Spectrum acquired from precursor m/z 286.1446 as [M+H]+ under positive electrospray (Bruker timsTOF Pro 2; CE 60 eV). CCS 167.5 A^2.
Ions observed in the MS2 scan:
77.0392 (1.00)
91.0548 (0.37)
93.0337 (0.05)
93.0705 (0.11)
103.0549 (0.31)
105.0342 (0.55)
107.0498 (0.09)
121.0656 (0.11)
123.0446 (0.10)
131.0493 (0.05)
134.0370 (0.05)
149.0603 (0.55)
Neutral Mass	285.1365
Precursor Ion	C17H20NO3+
Diagnostic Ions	91.0548 = benzyl/tropylium; 77.0392 = phenyl
Formula	C17H19NO3
Groups	alcohol, secondary amine, benzene ring
Smiles	OCc1cccc(CNCc2cccc3c2OCCO3)c1
